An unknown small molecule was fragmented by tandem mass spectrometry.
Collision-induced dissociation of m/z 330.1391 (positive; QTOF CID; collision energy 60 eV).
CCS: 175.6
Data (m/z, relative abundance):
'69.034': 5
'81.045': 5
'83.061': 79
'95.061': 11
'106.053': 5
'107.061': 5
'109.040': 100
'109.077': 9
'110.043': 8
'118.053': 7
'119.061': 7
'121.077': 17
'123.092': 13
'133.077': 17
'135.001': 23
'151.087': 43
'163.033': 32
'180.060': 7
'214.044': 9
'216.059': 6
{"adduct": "[M+H]+", "formula": "C16H19N5OS", "groups": "thiophene, imidazole, pyrimidine", "smiles": "C1CC(Nc2nc(CC)nc3sccc23)C(c2nccn2C)O1"}
